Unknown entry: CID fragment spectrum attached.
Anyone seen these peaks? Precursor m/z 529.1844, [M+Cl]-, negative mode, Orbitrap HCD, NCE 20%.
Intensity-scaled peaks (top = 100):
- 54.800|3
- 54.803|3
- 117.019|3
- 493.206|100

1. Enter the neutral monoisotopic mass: 494.2152
2. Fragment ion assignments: 493.206 C25H33O10-, 117.019 C4H5O4-
3. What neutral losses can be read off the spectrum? ClH (hydrogen chloride) to 493.206
4. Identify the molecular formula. C25H34O10
5. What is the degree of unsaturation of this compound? 9
6. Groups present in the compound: phenol; alcohol; glycoside; benzene ring
7. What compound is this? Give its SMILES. OCC1OC(OC(CCCCc2ccc(O)c(O)c2)CCc2ccc(O)c(O)c2)C(O)C(O)C1O
8. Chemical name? Rubranoside A
